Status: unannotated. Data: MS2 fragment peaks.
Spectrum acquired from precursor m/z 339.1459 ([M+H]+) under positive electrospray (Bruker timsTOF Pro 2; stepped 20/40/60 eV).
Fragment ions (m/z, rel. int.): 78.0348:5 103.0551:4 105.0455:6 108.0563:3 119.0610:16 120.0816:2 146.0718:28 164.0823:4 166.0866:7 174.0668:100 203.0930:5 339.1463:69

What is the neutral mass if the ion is [M+H]+? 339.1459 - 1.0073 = 338.1386 Da.
Of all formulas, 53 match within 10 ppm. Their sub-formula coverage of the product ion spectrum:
C11H18N10OS +0.1 ppm, 100%
C15H19FN4O4 -1.2 ppm, 100%
C18H18N4O3 +2.2 ppm, 100%
Parsimony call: C18H18N4O3 (+2.2 ppm, RDBE 12) beats C11H18N10OS, which covers the fragments equally but needs more heteroatom kinds.
What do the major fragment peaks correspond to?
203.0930 C10H11N4O+, loss of C8H8O2
174.0668 C9H8N3O+, loss of C9H11NO2
166.0866 C9H12NO2+, loss of C9H7N3O
146.0718 C8H8N3+, loss of C10H11NO3
103.0551 C8H7+, loss of C10H12N4O3
The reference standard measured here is 3-({2,7-dimethylpyrazolo[1,5-a]pyrimidin-6-yl}formamido)-2-phenylpropanoic acid, C18H18N4O3, c1cccc(C(CNC(=O)c2cnc3cc(C)nn3c2C)C(=O)O)c1.
